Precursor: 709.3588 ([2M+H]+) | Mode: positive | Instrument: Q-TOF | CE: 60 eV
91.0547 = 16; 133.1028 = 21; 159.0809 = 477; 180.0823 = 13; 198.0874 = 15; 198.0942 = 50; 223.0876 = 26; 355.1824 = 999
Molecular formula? C21H23FN2O2. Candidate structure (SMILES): O=C(Nc1cc(F)cc(N2CCOCC2)c1)c1ccc2c(c1)CCCC2.
